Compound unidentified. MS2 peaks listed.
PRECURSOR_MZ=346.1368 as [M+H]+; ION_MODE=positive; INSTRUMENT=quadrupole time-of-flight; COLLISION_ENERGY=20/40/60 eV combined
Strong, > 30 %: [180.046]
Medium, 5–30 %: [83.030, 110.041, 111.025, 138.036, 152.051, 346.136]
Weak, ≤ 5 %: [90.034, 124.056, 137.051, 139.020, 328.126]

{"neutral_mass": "345.1289", "precursor_ion": "C18H18F2N3O2+", "fragments": "328.126 C18H16F2N3O+; 180.046 C9H7FNO2+", "neutral_losses": "H2O (water) to 328.126", "formula": "C18H17F2N3O2", "rdbe": "11", "groups": "amide; aniline nitrogen; benzene ring; aryl fluoride", "smiles": "CC(=O)Nc1ccc(F)c(C(=O)Nc2c(F)cccc2NC2CC2)c1", "name": "N-[2-(cyclopropylamino)-6-fluorophenyl]-5-acetamido-2-fluorobenzamide"}
